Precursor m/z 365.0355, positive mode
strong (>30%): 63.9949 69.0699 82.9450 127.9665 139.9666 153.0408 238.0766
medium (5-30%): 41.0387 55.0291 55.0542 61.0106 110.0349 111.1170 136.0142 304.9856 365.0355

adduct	[M+H]+
formula	C12H20Cl4N2O2
rdbe	2
class	Carboxylic acid derivatives
groups	amide; long alkyl chain
smiles	O=C(NCCCCCCCCNC(=O)C(Cl)Cl)C(Cl)Cl
instrument	Orbitrap ID-X, MSn scans merged into one pseudo-MS2
collision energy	merged NCE 20/30/40/60
